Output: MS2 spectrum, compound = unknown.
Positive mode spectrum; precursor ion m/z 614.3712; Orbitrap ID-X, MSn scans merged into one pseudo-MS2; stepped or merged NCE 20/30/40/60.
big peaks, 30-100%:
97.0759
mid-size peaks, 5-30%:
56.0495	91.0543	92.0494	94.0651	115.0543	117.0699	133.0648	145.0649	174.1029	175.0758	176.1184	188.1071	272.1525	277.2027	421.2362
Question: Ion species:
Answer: [M+H]+
Question: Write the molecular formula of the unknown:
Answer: C36H47N5O4
Question: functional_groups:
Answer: amide; alcohol; tertiary amine; benzene ring; pyridine; piperazine
Question: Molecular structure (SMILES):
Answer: c1ccccc1CC(CC(O)CN1CCN(Cc2cccnc2)CC1C(=O)NC(C)(C)C)C(=O)NC1c2ccccc2CC1O
Question: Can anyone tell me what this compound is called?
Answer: indinavir
